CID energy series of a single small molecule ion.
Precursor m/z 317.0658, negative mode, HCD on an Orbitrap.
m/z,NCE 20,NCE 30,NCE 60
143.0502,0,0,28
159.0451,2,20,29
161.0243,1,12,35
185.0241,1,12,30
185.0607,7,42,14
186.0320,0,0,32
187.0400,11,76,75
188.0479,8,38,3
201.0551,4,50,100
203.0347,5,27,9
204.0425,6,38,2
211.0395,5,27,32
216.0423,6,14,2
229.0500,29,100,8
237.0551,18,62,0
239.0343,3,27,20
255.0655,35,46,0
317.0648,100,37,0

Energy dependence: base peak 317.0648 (C16H13O7-) at low CE -> 201.0551 (C12H9O3-) at high CE.
- Ionized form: [M-H]-
- What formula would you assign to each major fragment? 255.0655 C15H11O4-, 239.0343 C14H7O4-, 237.0551 C15H9O3-, 229.0500 C13H9O4-, 216.0423 C12H8O4-, 211.0395 C13H7O3-, 204.0425 C11H8O4-, 203.0347 C11H7O4-
- what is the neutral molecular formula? C16H14O7
- Tentative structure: CC1OC(CC(=O)O)CC23OC12C(=O)c1c(O)cccc1C3=O
- What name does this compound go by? Nanaomycin E
- Genus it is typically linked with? Streptomyces
